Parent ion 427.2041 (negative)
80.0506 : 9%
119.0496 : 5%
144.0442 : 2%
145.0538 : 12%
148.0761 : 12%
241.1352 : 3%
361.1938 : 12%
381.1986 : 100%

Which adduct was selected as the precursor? [M+HCOO]-
Which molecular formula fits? C23H27FN2O2
Ion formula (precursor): C24H28FN2O4-
Annotate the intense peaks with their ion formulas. 381.1986 C23H26FN2O2-; 148.0761 C9H10NO-; 145.0538 C9H7NO-
Contained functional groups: amide, benzene ring, piperidine, aryl fluoride
Which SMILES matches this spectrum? Cc1cc(C)cc(C(=O)N2CCCC(C(=O)NC(C)c3ccccc3F)C2)c1
Instrument: Bruker timsTOF Pro 2
CE: stepped 20/40/60 eV
CCS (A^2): 203.0
